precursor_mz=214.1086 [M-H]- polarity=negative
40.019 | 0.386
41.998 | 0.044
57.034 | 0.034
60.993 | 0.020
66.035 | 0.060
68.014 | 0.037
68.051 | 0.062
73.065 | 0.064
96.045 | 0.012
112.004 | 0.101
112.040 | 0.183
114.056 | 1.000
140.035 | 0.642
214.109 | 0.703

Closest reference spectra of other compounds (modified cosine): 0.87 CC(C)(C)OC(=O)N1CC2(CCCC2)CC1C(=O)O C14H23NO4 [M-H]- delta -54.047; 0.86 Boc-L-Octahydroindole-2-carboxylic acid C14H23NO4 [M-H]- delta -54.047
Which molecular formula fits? C10H17NO4
Name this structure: N-Boc-D-proline
Annotation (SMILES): CC(C)(C)OC(=O)N1CCCC1C(=O)O
Which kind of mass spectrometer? Orbitrap ID-X, MSn scans merged into one pseudo-MS2
Which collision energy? merged NCE 20/30/40/60
